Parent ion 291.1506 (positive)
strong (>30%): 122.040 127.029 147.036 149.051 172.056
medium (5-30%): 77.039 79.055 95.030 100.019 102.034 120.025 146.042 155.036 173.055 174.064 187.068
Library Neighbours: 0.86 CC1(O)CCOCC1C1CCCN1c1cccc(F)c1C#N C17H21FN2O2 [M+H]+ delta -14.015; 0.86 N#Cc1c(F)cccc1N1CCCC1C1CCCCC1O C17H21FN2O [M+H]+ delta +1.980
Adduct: [M+H]+
Formula: C16H19FN2O2
Diagnostic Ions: 77.039 = phenyl
Groups: alcohol; aniline nitrogen; nitrile; benzene ring; pyrrolidine; aryl fluoride
Smiles: N#Cc1c(F)cccc1N1CCCC1C1COCCC1O
Instrument: Bruker timsTOF Pro 2
Collision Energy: 60 eV
Ccs: 163.2
